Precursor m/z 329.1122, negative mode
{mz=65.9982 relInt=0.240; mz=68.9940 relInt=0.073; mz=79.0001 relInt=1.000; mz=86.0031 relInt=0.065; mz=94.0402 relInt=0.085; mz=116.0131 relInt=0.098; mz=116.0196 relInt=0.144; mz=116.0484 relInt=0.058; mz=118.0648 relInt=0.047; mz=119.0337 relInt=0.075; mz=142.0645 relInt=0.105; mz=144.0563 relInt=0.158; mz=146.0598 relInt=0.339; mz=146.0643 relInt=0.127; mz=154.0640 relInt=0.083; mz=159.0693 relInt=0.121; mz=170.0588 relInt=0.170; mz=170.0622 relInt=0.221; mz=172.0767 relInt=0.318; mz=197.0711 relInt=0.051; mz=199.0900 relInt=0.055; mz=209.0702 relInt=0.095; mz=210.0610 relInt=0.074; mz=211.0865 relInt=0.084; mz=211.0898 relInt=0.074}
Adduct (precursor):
[M-H]-
Formulas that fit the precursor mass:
C15H17F3N2O3 (+1.1 ppm), C17H24ClFOS (-7.8 ppm), C15H23ClN2O2S (+7.9 ppm), C11H24Cl2N4O3 (-9.3 ppm); 67 CHNOPSFCl formulas within 10 ppm
Neutral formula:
C15H17F3N2O3
Q: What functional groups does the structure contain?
amide; lactam; benzene ring; trifluoromethyl
Report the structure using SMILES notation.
FC(F)(F)COCC(=O)NC(C)c1ccc2c(c1)CCC(=O)N2
Identify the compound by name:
N-[1-(2-oxo-1,2,3,4-tetrahydroquinolin-6-yl)ethyl]-2-(2,2,2-trifluoroethoxy)acetamide
Instrument:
Bruker timsTOF Pro 2
Collision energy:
60 eV
CCS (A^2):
178.6
